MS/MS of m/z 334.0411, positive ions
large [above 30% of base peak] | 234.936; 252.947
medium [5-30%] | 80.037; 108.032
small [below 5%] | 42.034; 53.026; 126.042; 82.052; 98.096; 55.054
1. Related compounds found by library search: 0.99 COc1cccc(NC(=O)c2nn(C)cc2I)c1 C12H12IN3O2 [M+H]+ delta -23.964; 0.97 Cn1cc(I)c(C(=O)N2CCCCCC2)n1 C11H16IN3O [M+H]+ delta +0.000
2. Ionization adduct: [M+H]+
3. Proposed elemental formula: C11H16IN3O
4. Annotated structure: CC1CCCCN1C(=O)c1nn(C)cc1I
5. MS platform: Orbitrap ID-X
6. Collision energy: NCE 60%
